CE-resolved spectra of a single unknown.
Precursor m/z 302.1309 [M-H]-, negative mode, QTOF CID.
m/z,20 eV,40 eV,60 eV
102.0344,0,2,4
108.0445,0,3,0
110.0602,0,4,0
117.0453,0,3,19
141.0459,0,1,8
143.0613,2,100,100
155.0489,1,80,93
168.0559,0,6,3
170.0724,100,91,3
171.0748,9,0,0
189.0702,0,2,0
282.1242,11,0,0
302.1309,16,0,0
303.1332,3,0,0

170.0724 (C10H8N3-) dominates at low energy and 143.0613 (C9H7N2-) at high energy.
FRAGMENTS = 282.1242 C16H16N3O2-; 170.0724 C10H8N3-; 143.0613 C9H7N2-
FORMULA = C16H18FN3O2
SMILES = c1c(C)nn(-c2ccccc2F)c1NC(=O)C1CCOCC1
